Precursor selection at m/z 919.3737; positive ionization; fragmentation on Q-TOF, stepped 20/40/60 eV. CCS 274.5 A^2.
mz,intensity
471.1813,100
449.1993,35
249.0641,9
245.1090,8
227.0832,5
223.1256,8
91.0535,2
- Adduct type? [2M+Na]+
- Empirical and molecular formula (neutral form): C25H25FN4O3
- Candidate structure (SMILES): O=C(Nc1cccn(Cc2ccccc2)c1=O)N1CCCN(C(=O)c2ccccc2F)CC1
